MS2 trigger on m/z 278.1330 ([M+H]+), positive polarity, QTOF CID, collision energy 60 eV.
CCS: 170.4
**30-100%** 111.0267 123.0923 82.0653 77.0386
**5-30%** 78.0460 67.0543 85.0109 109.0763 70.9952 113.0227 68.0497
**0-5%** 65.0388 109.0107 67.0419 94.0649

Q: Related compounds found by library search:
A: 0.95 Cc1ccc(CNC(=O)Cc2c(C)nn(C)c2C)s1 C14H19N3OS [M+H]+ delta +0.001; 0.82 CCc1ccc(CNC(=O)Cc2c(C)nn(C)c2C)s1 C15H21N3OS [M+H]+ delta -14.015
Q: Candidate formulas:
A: C14H19N3OS (+3.0 ppm), C9H19F4N3S (+7.7 ppm), C7H16FN9S (+8.6 ppm); 20 CHNOPSFCl formulas within 10 ppm
Q: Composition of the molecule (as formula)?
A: C14H19N3OS
Q: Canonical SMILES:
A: C(NC(=O)Cc1c(C)nn(C)c1C)c1sccc1C
